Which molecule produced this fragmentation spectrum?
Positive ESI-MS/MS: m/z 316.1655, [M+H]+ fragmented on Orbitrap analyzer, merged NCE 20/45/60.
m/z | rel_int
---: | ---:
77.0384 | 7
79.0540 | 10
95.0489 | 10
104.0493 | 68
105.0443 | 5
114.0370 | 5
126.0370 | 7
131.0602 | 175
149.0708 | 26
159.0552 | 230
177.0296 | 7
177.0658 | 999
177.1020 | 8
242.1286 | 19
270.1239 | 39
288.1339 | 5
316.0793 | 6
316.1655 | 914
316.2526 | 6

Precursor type [M+H]+; M(neutral) = 316.1655 - 1.0073 = 315.1582 Da.
Only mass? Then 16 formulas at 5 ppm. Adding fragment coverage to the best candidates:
C17H21N3O3 -0.2 ppm, 99%
C11H22N7O2P +3.1 ppm, 84%
C10H18FN9O2 +4.7 ppm, 84%
Given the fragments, C17H21N3O3 is the most plausible formula (-0.2 ppm; RDBE 9).
What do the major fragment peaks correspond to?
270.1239 C15H16N3O2+, loss of ethanol (C2H6O)
159.0552 C9H7N2O+, loss of C8H15NO2
131.0602 C8H7N2+, loss of C9H15NO3
104.0493 C7H6N+, loss of C10H16N2O3
The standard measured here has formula C17H21N3O3 and structure C1CC(C(=O)OCC)CCN1C(=O)c1cn2cc(C)ccc2n1.
